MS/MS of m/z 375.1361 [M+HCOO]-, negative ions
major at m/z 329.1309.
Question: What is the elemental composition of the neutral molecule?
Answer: C18H19FN2O3
Question: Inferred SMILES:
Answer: O=C(Nc1ccc(=O)n(Cc2cccc(F)c2)c1)C1CCCOC1
Question: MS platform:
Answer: Orbitrap ID-X
Question: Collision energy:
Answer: 15% (normalized)
